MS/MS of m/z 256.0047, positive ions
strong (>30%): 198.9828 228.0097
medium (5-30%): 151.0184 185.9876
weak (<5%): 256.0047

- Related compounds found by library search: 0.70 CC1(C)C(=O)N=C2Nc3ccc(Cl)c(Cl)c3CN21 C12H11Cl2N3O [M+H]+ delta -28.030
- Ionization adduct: [M+H]+
- Formula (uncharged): C10H7Cl2N3O
- Number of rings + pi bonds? 8
- Instrument: Orbitrap ID-X
- Energy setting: NCE 45
